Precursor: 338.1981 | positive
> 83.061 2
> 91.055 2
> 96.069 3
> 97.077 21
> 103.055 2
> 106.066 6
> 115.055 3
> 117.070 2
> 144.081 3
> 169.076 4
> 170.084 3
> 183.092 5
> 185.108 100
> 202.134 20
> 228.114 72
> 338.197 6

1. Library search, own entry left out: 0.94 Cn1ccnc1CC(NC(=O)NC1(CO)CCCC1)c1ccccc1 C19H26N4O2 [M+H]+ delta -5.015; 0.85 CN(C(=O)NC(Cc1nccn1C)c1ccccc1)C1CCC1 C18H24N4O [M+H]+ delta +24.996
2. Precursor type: [M+H]+
3. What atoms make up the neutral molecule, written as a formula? C19H23N5O
4. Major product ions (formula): 228.114 C13H14N3O+, 202.134 C12H16N3+, 185.108 C12H13N2+, 106.066 C7H8N+, 97.077 C5H9N2+
5. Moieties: urea; benzene ring; imidazole
6. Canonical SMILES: n1(CCNC(=O)NC(Cc2nccn2C)c2ccccc2)cccc1
7. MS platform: Bruker timsTOF Pro 2
8. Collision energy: 20/40/60 eV combined
9. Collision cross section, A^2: 179.9
